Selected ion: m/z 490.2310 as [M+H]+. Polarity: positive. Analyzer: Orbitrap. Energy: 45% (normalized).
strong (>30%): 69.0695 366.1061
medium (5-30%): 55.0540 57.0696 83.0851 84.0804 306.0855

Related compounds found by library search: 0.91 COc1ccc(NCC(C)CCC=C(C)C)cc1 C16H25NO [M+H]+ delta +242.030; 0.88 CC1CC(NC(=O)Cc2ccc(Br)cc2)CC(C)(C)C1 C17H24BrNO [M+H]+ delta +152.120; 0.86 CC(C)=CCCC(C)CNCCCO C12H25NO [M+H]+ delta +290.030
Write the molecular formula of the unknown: C26H30F3N3O3
Note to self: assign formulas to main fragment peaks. 366.1061 C17H15F3N3O3+; 306.0855 C15H11F3N3O+; 83.0851 C6H11+; 69.0695 C5H9+; 57.0696 C4H9+
Which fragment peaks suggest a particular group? 57.0696 = butyl cation
Proposed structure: CC1CC(n2c(Nc3ccc(OC(F)(F)F)cc3)nc3cc(CCC(=O)O)ccc32)CC(C)(C)C1
